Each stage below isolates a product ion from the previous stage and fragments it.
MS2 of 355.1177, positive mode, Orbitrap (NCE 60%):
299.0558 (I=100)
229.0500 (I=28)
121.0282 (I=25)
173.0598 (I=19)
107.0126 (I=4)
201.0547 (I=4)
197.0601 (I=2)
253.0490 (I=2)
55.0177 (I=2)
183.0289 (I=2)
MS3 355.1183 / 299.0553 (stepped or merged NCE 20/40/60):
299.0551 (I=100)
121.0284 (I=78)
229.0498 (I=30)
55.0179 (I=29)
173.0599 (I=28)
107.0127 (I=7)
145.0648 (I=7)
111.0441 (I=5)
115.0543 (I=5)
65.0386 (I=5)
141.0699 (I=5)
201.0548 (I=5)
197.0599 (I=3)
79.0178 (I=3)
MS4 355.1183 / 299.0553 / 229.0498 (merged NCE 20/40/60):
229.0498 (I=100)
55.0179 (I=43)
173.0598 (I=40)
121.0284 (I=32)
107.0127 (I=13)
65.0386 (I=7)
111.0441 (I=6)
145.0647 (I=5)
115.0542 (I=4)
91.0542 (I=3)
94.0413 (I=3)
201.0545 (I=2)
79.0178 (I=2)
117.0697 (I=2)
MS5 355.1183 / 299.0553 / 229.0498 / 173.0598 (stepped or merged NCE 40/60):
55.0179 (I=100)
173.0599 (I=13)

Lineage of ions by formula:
C20H19O6+, minus C4H8 gives C16H11O6+, minus C3H2O2 gives C13H9O4+, minus C2O2 gives C11H9O2+
Question: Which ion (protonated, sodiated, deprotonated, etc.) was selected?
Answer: [M+H-H2O]+
Question: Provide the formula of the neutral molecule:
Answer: C20H20O7
Question: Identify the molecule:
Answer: Noricaritin
Question: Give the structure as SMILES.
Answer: CC(C)(O)CCc1c(O)cc(O)c2c(=O)c(O)c(-c3ccc(O)cc3)oc12
Question: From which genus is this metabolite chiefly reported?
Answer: Vicia
